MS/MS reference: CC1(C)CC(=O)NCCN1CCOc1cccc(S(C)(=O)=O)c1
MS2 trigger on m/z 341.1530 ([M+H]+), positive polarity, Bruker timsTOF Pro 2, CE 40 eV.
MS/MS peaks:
**>30%** 86.0606 [C4H8NO+], 256.1011 [C12H18NO3S+]
**5-30%** 126.0921 [C7H12NO+], 84.0812 [C5H10N+], 120.0575 [C8H8O+], 242.0851 [C11H16NO3S+]
**<5%** 199.0429 [C9H11O3S+], 177.1152 [C11H15NO+]
